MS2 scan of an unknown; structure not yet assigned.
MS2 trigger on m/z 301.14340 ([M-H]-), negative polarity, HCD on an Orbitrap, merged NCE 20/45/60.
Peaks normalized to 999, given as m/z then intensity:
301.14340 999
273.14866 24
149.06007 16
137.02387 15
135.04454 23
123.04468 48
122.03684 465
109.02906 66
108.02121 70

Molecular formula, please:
C18H22O4
Structure, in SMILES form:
CC(Cc1ccc(O)c(O)c1)C(C)Cc1ccc(O)c(O)c1
Q: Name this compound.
Masoprocol
Typical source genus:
Larrea
